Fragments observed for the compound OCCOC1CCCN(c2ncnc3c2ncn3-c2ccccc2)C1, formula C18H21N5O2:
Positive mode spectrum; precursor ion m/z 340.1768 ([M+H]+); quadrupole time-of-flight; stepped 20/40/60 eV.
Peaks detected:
> 30 %: m/z 250.1097	278.1407	340.1784
5–30 %: m/z 168.0561	195.0670	197.0825	224.0936
≤ 5 %: m/z 116.0500	141.0452	170.0719	196.0747	210.0887	212.0939	223.0979	236.0940
Ion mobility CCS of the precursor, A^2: 179.9
